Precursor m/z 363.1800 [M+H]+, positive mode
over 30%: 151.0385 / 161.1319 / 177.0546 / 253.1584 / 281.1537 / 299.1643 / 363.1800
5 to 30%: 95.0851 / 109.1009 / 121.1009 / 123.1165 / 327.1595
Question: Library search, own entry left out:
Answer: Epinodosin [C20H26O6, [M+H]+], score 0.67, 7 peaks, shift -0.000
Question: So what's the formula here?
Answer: C20H26O6
Question: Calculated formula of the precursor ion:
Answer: C20H27O6+
Question: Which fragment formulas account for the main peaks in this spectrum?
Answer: 299.1643 C19H23O3+, 281.1537 C19H21O2+, 253.1584 C18H21O+, 177.0546 C10H9O3+, 161.1319 C12H17+, 151.0385 C8H7O3+, 123.1165 C9H15+, 95.0851 C7H11+
Question: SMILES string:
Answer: C=C1C(=O)C23C(=O)OC4CCC(C)(C)C5C(O)OCC45C2CCC1C3O
Question: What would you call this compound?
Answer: Enmein, 13-deoxy-19-hydroxy-, (19R)-
Question: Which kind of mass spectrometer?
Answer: Orbitrap ID-X
Question: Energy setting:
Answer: NCE 30%
